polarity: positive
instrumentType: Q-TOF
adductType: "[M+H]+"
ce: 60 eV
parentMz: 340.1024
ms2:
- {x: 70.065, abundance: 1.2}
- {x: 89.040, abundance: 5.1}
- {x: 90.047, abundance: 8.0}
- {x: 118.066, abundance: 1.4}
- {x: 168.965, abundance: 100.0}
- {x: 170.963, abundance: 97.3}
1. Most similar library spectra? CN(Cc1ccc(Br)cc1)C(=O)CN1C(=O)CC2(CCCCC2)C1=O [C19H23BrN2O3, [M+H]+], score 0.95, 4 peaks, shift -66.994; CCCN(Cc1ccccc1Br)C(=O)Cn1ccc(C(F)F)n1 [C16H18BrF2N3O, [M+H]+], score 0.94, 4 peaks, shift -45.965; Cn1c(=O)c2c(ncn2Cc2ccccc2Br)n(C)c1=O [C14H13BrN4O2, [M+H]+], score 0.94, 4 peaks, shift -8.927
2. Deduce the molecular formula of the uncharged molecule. C15H22BrN3O
3. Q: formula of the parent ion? C15H23BrN3O+
4. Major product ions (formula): 168.965 C7H6Br+, 90.047 C7H6+, 89.040 C7H5+
5. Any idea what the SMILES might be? O=C(Cc1ccccc1Br)NCCCN1CCNCC1
